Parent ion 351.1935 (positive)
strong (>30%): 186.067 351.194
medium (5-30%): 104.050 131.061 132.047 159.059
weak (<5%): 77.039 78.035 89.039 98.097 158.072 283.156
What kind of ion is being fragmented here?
[M+H]+
Which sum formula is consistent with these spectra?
C19H22N6O
State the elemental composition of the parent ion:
C19H23N6O+
Formula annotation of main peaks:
186.067 C10H8N3O+, 158.072 C9H8N3+, 132.047 C8H6NO+, 131.061 C8H7N2+, 104.050 C7H6N+, 77.039 C6H5+
Which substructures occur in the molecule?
amide; benzene ring; piperidine; pyrazole
Identify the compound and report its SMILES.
Cc1cc(C(=O)N2CCC(Cn3cccn3)CC2)ccc1-n1cncn1
Instrument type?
Bruker timsTOF Pro 2
Collision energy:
20/40/60 eV combined
Collision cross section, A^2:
188.8
